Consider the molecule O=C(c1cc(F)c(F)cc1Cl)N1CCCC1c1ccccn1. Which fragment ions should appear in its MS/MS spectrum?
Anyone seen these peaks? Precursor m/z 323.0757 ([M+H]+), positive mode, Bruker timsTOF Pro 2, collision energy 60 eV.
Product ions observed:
     Ion m/z    abundance   annotation
--------------------------------------
    174.9796           99
    146.9812           93    C6H2ClF2+
    132.0812           13      C9H10N+
    130.0655           14       C9H8N+
    117.0576          100       C8H7N+
    112.0123           10      C6H2F2+
     96.9843           19
     90.0466            5        C7H6+
Collision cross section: 166.1
